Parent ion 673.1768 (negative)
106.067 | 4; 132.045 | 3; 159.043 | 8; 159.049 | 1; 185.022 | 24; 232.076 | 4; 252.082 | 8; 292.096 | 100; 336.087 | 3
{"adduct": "[2M-H]-", "formula": "C17H14F3NO3", "fragments": "292.096 C16H13F3NO-, 159.043 C8H6F3-", "rdbe": "10", "groups": "carboxylic acid, amide, benzene ring, trifluoromethyl", "smiles": "O=C(O)Cc1cccc(NC(=O)Cc2ccccc2C(F)(F)F)c1", "instrument": "Bruker timsTOF Pro 2", "collision_energy": "40 eV", "ccs": "233.2"}
